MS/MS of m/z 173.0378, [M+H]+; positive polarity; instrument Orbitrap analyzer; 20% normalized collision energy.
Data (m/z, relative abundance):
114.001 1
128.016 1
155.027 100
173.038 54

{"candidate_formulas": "C6H8N2O2S (-0.7 ppm), C5H10ClFO3 (+1.6 ppm), C4H2F2N6 (-2.2 ppm), C4H10FO4P (+2.6 ppm)", "formula": "C6H8N2O2S", "neutral_losses": "H2O (water) to 155.027", "rdbe": "4", "smiles": "c1(NC)snc(C)c1C(=O)O"}
